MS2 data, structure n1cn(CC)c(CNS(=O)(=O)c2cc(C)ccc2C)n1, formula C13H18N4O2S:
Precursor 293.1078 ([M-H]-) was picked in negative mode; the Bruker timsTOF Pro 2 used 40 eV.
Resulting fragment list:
63.9633  3 = O2S- / 69.0465  27 / 105.0704  2 = C8H9-
120.0816  4 / 169.0330  7 = C8H9O2S- / 184.0444  100 = C8H10NO2S-
